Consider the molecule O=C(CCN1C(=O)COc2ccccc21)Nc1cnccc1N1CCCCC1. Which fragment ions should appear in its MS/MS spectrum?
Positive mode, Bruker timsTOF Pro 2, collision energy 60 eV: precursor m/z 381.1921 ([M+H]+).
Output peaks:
+++ (above 30% of base peak): 134.0603; 147.0558; 178.1342; 232.1450
++ (5-30%): 84.0809; 94.0526; 95.0606; 107.0494; 109.0637; 122.0696; 148.0871; 176.1180
